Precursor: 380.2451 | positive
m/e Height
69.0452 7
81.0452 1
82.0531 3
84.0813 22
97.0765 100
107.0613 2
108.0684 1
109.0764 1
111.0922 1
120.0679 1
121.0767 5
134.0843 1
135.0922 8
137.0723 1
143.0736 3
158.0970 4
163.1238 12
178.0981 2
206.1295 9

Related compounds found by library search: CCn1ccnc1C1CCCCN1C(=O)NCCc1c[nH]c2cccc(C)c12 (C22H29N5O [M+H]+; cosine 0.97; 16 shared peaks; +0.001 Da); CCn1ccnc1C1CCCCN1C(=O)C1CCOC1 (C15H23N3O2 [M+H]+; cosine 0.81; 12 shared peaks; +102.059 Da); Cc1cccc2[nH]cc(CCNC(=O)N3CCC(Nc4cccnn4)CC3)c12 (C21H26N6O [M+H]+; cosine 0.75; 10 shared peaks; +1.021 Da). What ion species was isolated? [M+H]+. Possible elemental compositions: C19H38FNOS2 (-0.2 ppm), C14H31ClFN9 (+0.9 ppm), C22H29N5O (+1.6 ppm), C18H35ClFN3O2 (-6.2 ppm); 24 CHNOPSFCl formulas within 10 ppm. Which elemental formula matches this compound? C22H29N5O. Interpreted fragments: 206.1295 C11H16N3O+; 163.1238 C10H15N2+; 158.0970 C11H12N+; 135.0922 C8H11N2+; 121.0767 C7H9N2+; 97.0765 C5H9N2+; 84.0813 C5H10N+; 69.0452 C3H5N2+. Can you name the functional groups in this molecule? urea, benzene ring, indole, piperidine, imidazole. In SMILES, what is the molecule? CCn1ccnc1C1CCCCN1C(=O)NCCc1c[nH]c2cc(C)ccc12. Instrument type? Bruker timsTOF Pro 2. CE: 60 eV. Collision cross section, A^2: 184.6.
